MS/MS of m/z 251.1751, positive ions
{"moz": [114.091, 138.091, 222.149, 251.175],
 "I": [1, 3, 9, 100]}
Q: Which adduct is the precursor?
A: [M+H]+
Q: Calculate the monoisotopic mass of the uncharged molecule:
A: 250.1681
Q: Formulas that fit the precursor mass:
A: C14H22N2O2 (-1.2 ppm), C9H23ClN6 (+2.2 ppm), C7H22N8S (-4.0 ppm), C7H19FN8O (+4.9 ppm)
Q: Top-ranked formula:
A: C14H22N2O2
Q: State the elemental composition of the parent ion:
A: C14H23N2O2+
Q: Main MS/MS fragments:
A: 222.149 C13H20NO2+; 138.091 C8H12NO+
Q: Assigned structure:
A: O=C(C1CC12CCNCC2)N1CC2CCC(C1)O2
Q: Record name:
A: 3-{6-azaspiro[2.5]octane-1-carbonyl}-8-oxa-3-azabicyclo[3.2.1]octane
Q: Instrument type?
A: Orbitrap ID-X
Q: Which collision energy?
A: NCE 20%
